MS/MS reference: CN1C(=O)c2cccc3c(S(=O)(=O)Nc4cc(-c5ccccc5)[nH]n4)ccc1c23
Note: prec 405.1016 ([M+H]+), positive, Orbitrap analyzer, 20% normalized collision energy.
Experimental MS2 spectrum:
strong (>30%): 184.076 183.068 405.102
medium (5-30%): 158.071 341.140 339.124
weak (<5%): 246.022 182.060
